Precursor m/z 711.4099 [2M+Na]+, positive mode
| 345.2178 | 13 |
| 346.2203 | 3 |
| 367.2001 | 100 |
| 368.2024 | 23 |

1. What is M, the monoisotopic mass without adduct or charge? 344.2100
2. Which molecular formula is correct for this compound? C20H28N2O3
3. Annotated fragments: 367.2001 C20H28N2NaO3+
4. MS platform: Bruker timsTOF Pro 2
5. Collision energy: 20/40/60 eV combined
6. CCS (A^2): 261.3
